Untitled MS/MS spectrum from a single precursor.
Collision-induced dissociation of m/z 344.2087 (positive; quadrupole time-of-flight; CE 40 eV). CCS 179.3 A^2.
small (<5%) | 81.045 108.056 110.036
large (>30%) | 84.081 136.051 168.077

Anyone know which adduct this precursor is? [M+H]+
Neutral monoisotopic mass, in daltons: 343.2008
Calculated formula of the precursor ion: C18H26N5O2+
Label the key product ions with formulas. 168.077 C7H10N3O2+; 136.051 C6H6N3O+; 84.081 C5H10N+
Assign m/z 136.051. C6H6N3O+
What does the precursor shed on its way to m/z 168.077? C11H16N2
Characteristic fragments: 84.081 = tetrahydropyridinium (piperidine type)
Q: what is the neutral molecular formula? C18H25N5O2
How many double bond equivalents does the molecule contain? 9
Which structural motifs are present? methoxy, aniline nitrogen, urea, benzene ring, piperidine, pyrazole
Proposed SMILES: COCCn1ccc(NC(=O)N2CCCC(Nc3ccccc3)C2)n1
